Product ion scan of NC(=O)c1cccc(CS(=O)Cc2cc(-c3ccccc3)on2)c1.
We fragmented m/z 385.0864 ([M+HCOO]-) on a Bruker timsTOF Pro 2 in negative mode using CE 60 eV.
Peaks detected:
- dominant (> 30 %): 133.052,144.045
- intermediate (5–30 %): 134.063,180.014
CCS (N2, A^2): 185.3
